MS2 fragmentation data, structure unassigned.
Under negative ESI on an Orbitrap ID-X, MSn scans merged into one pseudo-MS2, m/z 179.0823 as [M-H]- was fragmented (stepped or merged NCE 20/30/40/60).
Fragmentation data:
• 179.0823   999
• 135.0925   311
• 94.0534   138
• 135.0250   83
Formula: C9H12N2O2
Smiles: c12cnc(C)n1CCC(C(=O)O)C2
